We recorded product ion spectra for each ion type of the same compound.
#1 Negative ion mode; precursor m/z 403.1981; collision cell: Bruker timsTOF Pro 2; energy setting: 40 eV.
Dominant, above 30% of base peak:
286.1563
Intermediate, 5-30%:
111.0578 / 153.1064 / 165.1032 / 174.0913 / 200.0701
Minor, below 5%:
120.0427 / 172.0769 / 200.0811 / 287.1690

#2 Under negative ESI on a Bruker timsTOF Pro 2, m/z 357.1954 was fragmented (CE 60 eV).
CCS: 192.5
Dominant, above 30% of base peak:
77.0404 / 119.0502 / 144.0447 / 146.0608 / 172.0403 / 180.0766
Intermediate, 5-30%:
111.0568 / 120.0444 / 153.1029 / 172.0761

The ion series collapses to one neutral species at 358.1999 from 403.1981 as [M+HCOO]-, 358.2027 from 357.1954 as [M-H]-.
formula: C19H26N4O3
fragments: from the [M-H]- precursor, 172.0403 C10H6NO2-; 146.0608 C9H8NO-; 144.0447 C9H6NO-; 119.0502 C8H7O-; 77.0404 C6H5-
smiles: C(=O)(NCC)N1CCC(NC(=O)C2CCCN2C(=O)c2ccccc2)C1
